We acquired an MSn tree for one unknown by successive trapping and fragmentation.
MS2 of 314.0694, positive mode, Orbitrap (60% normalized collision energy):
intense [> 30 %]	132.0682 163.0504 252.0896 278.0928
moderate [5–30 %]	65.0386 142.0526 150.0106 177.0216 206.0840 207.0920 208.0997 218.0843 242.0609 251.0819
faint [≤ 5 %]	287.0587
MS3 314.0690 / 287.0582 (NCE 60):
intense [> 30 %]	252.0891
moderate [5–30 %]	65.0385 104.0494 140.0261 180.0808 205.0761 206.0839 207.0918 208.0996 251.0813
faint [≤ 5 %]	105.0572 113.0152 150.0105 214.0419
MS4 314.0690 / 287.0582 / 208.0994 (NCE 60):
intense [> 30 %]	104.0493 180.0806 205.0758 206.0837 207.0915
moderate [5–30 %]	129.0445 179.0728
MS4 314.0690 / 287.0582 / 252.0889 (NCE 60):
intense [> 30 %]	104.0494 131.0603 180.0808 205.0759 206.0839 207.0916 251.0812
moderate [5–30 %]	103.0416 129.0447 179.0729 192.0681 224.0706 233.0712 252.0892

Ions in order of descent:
C16H13ClN3O2+, minus CHN gives C15H12ClN2O2+, minus Cl gives C15H12N2O2+
Adduct	[M+H]+
Formula	C16H12ClN3O2
Class	Pyrazoles
Smiles	Nc1c(-c2ccc(Cl)cc2)cnn1-c1ccc(C(=O)O)cc1
